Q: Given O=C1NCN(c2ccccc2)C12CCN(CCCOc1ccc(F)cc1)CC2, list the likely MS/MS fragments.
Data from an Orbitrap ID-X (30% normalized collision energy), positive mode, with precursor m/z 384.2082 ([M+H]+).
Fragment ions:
tall (> 30 %): 98.0600 [C5H8NO+]
medium (5–30 %): 106.0651 [C7H8N+] 138.0914 [C8H12NO+] 141.1023 [C7H13N2O+] 250.1241 [C14H17FNO2+] 279.1509 [C15H20FN2O2+] 384.2087 [C22H27FN3O2+]
short (≤ 5 %): 44.0495 [C2H6N+] 112.0756 [C6H10NO+]
